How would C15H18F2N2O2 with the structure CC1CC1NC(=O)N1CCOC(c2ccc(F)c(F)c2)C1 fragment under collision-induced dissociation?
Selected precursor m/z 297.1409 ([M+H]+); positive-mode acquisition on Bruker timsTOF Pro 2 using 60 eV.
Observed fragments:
164.0308;14 (C9H4F2N+)
139.0362;21 (C8H5F2+)
127.0364;100 (C7H5F2+)
119.0299;32
109.0457;30
99.0243;16
72.0450;23 (C3H6NO+)
70.0298;33 (C3H4NO+)
CCS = 170.7
